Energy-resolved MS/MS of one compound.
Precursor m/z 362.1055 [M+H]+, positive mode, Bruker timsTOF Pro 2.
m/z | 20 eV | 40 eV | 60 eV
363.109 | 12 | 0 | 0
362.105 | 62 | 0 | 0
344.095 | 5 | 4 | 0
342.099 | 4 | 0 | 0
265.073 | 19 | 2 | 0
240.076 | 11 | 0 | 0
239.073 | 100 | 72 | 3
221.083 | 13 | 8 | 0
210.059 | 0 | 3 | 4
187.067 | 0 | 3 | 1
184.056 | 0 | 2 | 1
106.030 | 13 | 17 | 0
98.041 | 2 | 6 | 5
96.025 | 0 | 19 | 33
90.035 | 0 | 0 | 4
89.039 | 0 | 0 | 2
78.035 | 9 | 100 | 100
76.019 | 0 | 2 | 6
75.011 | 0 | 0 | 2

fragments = 265.073 C14H9N4O2+; 239.073 C13H8FN4+; 96.025 C5H3FN+
formula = C19H12FN5O2
smiles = c1cccc(C(=O)Nc2ccccc2-c2noc(-c3ncccc3F)n2)n1
